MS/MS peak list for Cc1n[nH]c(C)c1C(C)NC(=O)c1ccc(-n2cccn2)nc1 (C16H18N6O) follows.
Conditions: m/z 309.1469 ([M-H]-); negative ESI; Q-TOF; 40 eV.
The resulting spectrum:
MAJOR, above 30% of base peak: m/z 67.030 [C3H3N2-] / 144.057 [C8H6N3-]
MODERATE, 5-30%: m/z 95.061 [C5H7N2-] / 121.077 [C7H9N2-]
MINOR, below 5%: m/z 119.049 / 213.077 [C11H9N4O-]
Collision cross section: 191.3
